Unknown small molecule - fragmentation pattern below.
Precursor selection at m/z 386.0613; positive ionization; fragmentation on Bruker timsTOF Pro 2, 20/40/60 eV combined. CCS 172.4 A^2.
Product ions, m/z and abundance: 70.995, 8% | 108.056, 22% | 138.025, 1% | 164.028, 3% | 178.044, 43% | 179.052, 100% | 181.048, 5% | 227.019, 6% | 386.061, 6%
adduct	[M+H]+
formula	C16H14F3N3OS2
smiles	Cn1cc(-c2nc(CS(=O)Cc3ccc(C(F)(F)F)cc3)cs2)cn1
